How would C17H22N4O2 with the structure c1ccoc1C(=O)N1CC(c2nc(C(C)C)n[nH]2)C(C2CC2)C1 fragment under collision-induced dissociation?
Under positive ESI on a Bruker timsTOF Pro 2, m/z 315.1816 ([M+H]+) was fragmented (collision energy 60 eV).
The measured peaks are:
ProductMz	I(rel)	annotation
95.0133	1.00	C5H3O2+
125.0948	0.03
135.0796	0.02
138.1030	0.02	C7H12N3+
150.1035	0.03	C8H12N3+
162.1028	0.04	C9H12N3+
176.1192	0.06	C10H14N3+
188.1188	0.05	C11H14N3+
CCS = 174.6
